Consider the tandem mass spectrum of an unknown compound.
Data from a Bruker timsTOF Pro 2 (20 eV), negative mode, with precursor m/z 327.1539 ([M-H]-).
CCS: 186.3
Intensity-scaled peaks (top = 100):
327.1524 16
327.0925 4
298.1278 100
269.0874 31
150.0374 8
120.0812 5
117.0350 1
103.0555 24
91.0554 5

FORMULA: C19H24N2OS
SMILES: O=C(NC(C)c1ccc(SCC)cc1)C(CN)c1ccccc1
